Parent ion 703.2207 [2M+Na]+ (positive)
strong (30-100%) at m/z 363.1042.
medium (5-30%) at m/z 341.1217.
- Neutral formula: C15H15F3N4O2
- Instrument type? Bruker timsTOF Pro 2
- Collision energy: 20 eV
- Collision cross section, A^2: 238.4
